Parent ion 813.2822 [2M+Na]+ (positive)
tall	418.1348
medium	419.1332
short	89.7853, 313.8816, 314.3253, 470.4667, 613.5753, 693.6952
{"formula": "C19H20F3N3O3", "instrument": "Bruker timsTOF Pro 2", "collision_energy": "60 eV", "ccs": "273.1"}
